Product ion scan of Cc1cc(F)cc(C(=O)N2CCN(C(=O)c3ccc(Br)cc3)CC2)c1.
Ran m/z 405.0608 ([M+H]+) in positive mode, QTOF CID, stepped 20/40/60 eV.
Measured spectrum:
-----
83.030 : 0.04
109.046 : 0.29
137.040 : 0.61
154.950 : 0.30
182.945 : 1.00
405.061 : 0.15
-----
CCS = 194.7
